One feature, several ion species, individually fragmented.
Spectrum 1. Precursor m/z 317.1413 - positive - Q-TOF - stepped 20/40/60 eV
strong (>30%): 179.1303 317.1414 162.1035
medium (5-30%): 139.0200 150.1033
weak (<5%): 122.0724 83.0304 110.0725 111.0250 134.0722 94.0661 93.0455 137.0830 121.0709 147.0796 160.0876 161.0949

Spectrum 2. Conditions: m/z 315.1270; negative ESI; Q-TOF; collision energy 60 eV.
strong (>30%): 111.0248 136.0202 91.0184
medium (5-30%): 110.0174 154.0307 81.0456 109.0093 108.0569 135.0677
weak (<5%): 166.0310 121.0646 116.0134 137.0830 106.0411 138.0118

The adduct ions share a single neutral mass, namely 316.1340 from 317.1413 as [M+H]+, 316.1343 from 315.1270 as [M-H]-.
Formula	C16H17FN4O2
Fragments	from the [M-H]- precursor, 154.0307 C7H5FNO2-; 136.0202 C7H3FNO-; 111.0248 C6H4FO-; 109.0093 C6H2FO-; 91.0184 C6H3O-
Smiles	O=C(NCc1nnc(C2CC2)n1C1CC1)c1ccc(F)cc1O
